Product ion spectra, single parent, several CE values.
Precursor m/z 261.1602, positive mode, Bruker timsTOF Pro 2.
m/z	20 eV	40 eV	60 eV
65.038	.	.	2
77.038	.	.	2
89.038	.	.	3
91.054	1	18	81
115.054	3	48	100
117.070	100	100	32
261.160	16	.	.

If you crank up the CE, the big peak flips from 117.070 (C9H9+) to 115.054 (C9H7+).
Question: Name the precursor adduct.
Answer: [M+H]+
Question: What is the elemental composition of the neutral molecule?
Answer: C15H20N2O2
Question: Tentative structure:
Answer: NC(=O)C1(O)CCCN(CC=Cc2ccccc2)C1
